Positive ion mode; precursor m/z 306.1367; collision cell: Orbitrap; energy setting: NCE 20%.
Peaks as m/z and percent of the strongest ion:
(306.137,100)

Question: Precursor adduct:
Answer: [M+H]+
Question: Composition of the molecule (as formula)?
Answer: C16H20ClN3O
